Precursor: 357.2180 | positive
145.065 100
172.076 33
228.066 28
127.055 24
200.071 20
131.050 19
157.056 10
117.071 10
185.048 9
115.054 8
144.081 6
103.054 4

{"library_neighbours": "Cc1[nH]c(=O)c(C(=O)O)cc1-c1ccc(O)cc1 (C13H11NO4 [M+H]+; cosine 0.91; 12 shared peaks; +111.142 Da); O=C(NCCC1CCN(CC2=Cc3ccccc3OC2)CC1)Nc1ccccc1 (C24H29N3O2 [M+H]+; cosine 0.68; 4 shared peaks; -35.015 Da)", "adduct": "[M+H]+", "candidate_formulas": "C21H28N2O3 (+2.1 ppm), C10H28N8O6 (-6.9 ppm), C19H27F3N2O (+8.9 ppm); 41 CHNOPSFCl formulas within 10 ppm", "formula": "C21H28N2O3", "precursor_ion": "C21H29N2O3+", "groups": "amide; phenol; benzene ring; pyridine", "smiles": "CCC(CC)CN(CC)C(=O)c1cc(-c2ccc(O)cc2)c(C)[nH]c1=O", "instrument": "Bruker timsTOF Pro 2", "collision_energy": "60 eV", "ccs": "191.0"}
